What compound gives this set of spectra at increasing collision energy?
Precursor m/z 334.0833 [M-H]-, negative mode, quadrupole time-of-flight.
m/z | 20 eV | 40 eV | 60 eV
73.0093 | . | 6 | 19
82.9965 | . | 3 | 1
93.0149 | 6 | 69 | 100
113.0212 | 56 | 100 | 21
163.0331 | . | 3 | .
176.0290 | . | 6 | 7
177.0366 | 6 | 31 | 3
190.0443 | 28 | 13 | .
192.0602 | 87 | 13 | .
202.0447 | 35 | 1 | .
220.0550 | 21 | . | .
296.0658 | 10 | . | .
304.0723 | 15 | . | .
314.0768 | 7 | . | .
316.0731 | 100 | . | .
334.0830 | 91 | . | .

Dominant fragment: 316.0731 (C16H12F2N3S-) at low energy, 93.0149 (C6H2F-) at high energy.
Note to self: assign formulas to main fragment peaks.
316.0731 C16H12F2N3S-; 304.0723 C15H12F2N3S-; 296.0658 C16H11FN3S-; 220.0550 C10H10N3OS-; 202.0447 C10H8N3S-; 192.0602 C9H10N3S-; 190.0443 C9H8N3S-; 113.0212 C6H3F2-
Predicted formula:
C16H15F2N3OS
Structure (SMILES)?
OCCn1nc(-c2cccs2)cc1NCc1cc(F)ccc1F
Compound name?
2-(5-{[(2,5-difluorophenyl)methyl]amino}-3-(thiophen-2-yl)-1H-pyrazol-1-yl)ethan-1-ol
